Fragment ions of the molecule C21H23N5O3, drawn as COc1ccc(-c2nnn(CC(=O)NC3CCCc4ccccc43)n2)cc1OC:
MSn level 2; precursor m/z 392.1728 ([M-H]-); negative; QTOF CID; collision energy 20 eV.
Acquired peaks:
intense (>30%) at m/z 219.0884 [C10H11N4O2-] 102.0353 [C7H4N-].
moderate (5-30%) at m/z 392.1730 [C21H22N5O3-] 132.0451 [C8H6NO-] 162.0551 205.0727 [C9H9N4O2-].
faint (<5%) at m/z 164.0704 172.0773 [C11H10NO-].
Collision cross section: 203.0
